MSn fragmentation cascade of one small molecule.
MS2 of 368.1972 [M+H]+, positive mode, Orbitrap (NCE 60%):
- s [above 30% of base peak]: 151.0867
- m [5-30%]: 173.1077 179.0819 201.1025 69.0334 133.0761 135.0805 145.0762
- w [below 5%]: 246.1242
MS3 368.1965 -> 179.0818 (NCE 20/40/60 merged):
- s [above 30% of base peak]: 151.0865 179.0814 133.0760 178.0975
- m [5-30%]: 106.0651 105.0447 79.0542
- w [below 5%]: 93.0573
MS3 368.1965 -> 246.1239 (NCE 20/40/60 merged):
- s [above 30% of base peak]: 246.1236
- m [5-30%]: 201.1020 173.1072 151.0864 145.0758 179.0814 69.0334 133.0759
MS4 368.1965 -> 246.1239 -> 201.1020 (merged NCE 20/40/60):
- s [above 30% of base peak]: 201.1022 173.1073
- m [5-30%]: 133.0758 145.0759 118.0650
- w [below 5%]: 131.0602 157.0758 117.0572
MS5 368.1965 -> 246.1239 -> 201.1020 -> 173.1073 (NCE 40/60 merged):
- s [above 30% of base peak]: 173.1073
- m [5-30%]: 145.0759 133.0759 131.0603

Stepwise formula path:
C21H26N3O3+ -(C8H10O)-> C13H16N3O2+ -(CH3NO)-> C12H13N2O+ -(CO)-> C11H13N2+
What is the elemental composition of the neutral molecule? C21H25N3O3. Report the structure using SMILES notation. C(N)(=O)c1ccc2c(n1)N(C(=O)CCCOc1ccc(C)c(C)c1)CCC2.
